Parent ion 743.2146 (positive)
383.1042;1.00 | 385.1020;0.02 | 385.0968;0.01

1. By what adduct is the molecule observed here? [2M+Na]+
2. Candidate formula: C18H20N2O4S
3. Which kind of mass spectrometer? Bruker timsTOF Pro 2
4. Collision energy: 20 eV
5. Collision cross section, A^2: 258.3
